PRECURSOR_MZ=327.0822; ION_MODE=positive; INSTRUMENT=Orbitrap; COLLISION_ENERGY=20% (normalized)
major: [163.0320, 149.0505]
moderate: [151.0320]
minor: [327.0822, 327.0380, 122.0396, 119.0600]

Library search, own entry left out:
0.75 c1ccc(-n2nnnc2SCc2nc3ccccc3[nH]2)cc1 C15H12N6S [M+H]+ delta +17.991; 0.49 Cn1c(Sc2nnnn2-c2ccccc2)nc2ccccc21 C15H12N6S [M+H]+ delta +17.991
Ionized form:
[M+H]+
Neutral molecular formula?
C15H11FN6S
Which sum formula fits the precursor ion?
C15H12FN6S+
Formula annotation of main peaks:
163.0320 C8H7N2S+; 151.0320 C7H7N2S+
Sum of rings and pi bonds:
13
Tentative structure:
n1(-c2ccc(F)cc2)nnnc1CSc1nc2ccccc2[nH]1
